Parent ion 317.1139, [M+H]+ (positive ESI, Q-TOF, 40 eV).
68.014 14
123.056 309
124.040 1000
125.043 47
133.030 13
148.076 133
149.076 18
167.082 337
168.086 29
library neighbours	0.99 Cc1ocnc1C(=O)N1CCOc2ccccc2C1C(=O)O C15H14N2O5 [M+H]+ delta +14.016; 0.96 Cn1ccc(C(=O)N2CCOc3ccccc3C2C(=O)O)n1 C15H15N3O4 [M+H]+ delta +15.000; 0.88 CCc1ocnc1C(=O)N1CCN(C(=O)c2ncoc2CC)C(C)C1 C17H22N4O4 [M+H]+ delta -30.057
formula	C16H16N2O5
fragments	167.082 C8H11N2O2+; 148.076 C9H10NO+; 124.040 C6H6NO2+; 123.056 C6H7N2O+
smiles	CCc1ocnc1C(=O)N1CCOc2ccccc2C1C(=O)O
name	4-(5-ethyl-1,3-oxazole-4-carbonyl)-2,3,4,5-tetrahydro-1,4-benzoxazepine-5-carboxylic acid
